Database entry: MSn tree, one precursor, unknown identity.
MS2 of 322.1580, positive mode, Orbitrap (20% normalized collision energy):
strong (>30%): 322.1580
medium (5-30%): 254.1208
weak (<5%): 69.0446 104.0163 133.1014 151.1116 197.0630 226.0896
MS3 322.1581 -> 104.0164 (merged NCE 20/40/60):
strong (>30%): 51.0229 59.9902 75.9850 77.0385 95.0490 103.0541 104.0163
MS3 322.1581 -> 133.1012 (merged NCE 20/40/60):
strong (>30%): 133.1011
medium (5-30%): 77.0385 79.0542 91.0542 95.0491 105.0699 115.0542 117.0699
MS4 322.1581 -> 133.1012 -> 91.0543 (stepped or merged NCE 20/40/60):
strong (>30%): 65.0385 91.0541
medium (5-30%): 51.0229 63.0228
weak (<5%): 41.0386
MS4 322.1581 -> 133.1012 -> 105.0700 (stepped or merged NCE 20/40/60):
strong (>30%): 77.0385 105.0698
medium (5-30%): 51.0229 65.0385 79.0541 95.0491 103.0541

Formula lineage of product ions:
C16H24N3O2S+ -(C13H18N2O)-> C3H6NOS+
C16H24N3O2S+ -(C6H11N3O2S)-> C10H13+ -(C3H6)-> C7H7+
C16H24N3O2S+ -(C6H11N3O2S)-> C10H13+ -(C2H4)-> C8H9+
{"adduct": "[M+H]+", "formula": "C16H23N3O2S", "smiles": "Cc1cc(C)c(C)c(S(=O)(=O)NCCCn2ccnc2)c1C"}
